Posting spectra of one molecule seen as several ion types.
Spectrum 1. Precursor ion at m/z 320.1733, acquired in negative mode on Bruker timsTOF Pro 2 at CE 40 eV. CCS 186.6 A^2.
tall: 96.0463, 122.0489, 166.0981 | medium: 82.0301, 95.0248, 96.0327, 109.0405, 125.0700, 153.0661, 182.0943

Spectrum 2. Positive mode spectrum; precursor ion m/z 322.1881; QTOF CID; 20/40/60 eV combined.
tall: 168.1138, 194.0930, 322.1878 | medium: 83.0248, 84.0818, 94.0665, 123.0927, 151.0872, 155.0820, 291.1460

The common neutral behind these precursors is 321.1806 from 320.1733 as [M-H]-, 321.1808 from 322.1881 as [M+H]+.
formula: C15H23N5O3
fragments: from the [M+H]+ precursor, 291.1460 C14H19N4O3+, 194.0930 C9H12N3O2+, 168.1138 C8H14N3O+, 155.0820 C7H11N2O2+, 151.0872 C8H11N2O+
smiles: Cc1noc(C2CCN(C(=O)NC3CCC(=O)N(C)C3)CC2)n1
